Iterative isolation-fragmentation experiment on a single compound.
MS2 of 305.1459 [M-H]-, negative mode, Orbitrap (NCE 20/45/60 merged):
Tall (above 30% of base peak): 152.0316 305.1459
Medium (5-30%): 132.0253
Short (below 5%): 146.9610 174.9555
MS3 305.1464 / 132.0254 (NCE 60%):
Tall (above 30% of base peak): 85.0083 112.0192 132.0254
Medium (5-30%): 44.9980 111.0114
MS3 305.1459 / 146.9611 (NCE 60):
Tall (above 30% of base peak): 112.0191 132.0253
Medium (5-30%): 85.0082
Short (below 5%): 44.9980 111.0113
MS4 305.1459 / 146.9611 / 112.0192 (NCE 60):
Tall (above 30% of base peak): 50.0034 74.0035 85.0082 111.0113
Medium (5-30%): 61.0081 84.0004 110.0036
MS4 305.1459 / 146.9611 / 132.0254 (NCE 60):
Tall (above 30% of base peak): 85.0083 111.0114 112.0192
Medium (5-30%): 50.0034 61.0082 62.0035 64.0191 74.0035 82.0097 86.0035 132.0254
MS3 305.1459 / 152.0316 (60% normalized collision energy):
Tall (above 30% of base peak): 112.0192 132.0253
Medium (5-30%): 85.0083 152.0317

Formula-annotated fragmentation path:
C17H19F2N2O-, minus C9H16FNO gives C8H3FN-
C17H19F2N2O-, minus C9H15NO gives C8H4F2N-
FORMULA: C17H20F2N2O
SMILES: CC1(C)CCC(NC(=O)c2cc3c(F)cc(F)cc3[nH]2)CC1
